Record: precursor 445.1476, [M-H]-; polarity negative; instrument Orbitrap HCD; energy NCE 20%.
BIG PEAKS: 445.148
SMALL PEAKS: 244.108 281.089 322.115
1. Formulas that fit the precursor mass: C17H31ClO11 (-1.4 ppm), C12H27F5N6O2S2 (-1.9 ppm), C13H23N10O6P (+2.0 ppm), C19H26Cl2F2N6 (-3.4 ppm), C22H21F3N4O3 (-3.8 ppm); 123 CHNOPSFCl formulas within 5 ppm
2. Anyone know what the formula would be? C22H21F3N4O3
3. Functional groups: amide; benzene ring; piperidine; furan; pyrazole; trifluoromethyl
4. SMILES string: O=C(NCc1ccco1)c1cc(C2CCN(C(=O)c3cccc(C(F)(F)F)c3)CC2)[nH]n1
